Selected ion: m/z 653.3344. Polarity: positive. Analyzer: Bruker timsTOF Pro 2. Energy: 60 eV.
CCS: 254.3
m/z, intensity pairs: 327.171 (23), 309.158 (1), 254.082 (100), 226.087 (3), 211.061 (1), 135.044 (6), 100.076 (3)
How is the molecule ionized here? [2M+H]+. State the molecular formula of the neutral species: C19H22N2O3. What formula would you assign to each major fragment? 327.171 C19H23N2O3+, 254.082 C15H12NO3+, 135.044 C8H7O2+. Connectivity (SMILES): CCN(CC)C(=O)c1cccc(NC(=O)c2ccccc2OC)c1.
